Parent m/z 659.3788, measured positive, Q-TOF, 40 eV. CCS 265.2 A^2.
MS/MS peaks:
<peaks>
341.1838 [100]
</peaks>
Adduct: [2M+Na]+
Neutral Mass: 318.1943
Formula: C18H26N2O3
